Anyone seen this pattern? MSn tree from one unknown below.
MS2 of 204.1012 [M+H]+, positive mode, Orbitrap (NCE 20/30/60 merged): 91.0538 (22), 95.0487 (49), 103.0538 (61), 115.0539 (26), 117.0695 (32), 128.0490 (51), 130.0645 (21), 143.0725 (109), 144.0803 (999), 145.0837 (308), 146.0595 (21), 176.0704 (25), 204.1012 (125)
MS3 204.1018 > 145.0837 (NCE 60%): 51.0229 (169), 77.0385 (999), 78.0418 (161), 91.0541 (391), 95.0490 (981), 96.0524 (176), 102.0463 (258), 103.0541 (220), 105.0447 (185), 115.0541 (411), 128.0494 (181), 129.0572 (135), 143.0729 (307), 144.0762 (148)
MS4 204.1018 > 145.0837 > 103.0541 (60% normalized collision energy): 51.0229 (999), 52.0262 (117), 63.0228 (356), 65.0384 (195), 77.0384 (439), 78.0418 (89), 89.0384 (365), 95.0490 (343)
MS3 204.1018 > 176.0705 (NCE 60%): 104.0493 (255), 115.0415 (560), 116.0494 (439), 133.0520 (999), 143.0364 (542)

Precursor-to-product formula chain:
C12H14NO2+ -(C2H4)-> C10H10NO2+
{"formula": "C12H13NO2", "smiles": "Cn1cc(CCC(=O)O)c2ccccc21"}
